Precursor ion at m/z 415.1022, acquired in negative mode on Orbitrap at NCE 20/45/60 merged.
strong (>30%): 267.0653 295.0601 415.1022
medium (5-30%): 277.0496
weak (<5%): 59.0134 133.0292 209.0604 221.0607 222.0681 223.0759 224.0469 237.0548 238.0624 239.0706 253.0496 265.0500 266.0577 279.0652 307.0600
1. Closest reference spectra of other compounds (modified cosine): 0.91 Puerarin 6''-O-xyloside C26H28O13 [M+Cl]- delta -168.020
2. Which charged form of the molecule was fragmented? [M-H]-
3. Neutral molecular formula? C21H20O9
4. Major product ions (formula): 307.0600 C18H11O5-, 295.0601 C17H11O5-, 277.0496 C17H9O4-, 267.0653 C16H11O4-, 253.0496 C15H9O4-, 223.0759 C15H11O2-
5. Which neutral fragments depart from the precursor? C6H10O5 (an anhydrohexose) to 253.0496
6. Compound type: Isoflavonoids / Isoflavonoid C-glycosides
7. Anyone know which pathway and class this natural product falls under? Shikimates and Phenylpropanoids > Isoflavonoids > Isoflavones
8. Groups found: phenol; alcohol; benzene ring
9. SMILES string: O=c1c(-c2ccc(O)cc2)coc2c(C3OC(CO)C(O)C(O)C3O)c(O)ccc12
10. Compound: Puerarin
